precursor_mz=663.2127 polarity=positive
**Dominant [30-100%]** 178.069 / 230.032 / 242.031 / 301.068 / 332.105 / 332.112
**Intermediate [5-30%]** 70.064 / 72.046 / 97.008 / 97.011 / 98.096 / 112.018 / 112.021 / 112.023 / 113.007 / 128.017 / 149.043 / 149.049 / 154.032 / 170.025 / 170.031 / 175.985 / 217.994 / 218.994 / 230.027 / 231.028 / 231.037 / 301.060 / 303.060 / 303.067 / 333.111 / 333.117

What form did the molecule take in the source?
[2M+H]+
Mass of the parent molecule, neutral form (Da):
331.1024
What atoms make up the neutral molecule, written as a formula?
C13H21N3O3S2
Which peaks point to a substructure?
70.064 = pyrrolinium (proline/pyrrolidine immonium)
Can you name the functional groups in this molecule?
amide, secondary amine, sulfonamide, pyrrolidine, thiophene
Any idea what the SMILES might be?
N1(S(=O)(=O)c2ccc(CNC(C)=O)s2)CCCC1CNC
MS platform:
Bruker timsTOF Pro 2
Which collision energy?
60 eV
Collision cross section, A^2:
237.8
